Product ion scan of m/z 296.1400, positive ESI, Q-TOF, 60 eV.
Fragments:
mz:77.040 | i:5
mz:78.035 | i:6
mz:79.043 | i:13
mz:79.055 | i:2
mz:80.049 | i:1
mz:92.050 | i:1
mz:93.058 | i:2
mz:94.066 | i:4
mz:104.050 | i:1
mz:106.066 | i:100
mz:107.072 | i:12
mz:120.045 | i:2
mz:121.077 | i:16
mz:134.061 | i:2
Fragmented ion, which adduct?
[M+H]+
Formula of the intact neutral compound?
C17H17N3O2
Structure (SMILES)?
CC(C(=O)Nc1ccc2c(c1)NC(=O)CC2)c1cccnc1
